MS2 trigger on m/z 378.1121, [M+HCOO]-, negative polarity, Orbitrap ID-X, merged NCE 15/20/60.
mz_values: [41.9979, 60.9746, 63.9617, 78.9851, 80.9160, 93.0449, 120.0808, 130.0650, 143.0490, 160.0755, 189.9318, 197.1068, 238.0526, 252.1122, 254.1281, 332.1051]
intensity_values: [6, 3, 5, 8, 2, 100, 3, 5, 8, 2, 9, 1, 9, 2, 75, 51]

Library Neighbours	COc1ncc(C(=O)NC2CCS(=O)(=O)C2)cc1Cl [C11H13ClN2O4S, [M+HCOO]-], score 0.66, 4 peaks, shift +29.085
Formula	C16H19N3O3S
Name	2-[2,5-dimethyl(methylsulfonyl)anilino]-N-(3-pyridinyl)acetamide
Smiles	Cc1ccc(C)c(N(CC(=O)Nc2cccnc2)S(C)(=O)=O)c1
